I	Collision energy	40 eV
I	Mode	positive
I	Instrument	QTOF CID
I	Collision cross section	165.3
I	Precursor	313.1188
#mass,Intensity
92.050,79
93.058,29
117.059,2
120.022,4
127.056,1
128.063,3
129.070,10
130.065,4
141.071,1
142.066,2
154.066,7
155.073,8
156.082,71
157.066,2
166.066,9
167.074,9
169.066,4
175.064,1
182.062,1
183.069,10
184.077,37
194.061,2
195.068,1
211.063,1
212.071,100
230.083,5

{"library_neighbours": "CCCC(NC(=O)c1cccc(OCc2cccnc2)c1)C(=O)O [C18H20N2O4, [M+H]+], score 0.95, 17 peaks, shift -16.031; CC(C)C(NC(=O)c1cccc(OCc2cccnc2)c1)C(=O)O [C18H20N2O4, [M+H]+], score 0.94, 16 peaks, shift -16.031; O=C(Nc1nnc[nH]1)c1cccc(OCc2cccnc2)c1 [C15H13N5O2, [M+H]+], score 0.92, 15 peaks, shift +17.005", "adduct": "[M+H]+", "candidate_formulas": "C17H16N2O4 (+1.7 ppm), C20H15F3 (-3.4 ppm), C12H25ClN2OS2 (+5.9 ppm); 53 CHNOPSFCl formulas within 10 ppm", "formula": "C17H16N2O4", "groups": "carboxylic acid; amide; benzene ring; pyridine", "name": "1-{3-[(pyridin-3-yl)methoxy]benzamido}cyclopropane-1-carboxylic acid", "smiles": "O=C(NC1(C(=O)O)CC1)c1cccc(OCc2cccnc2)c1"}
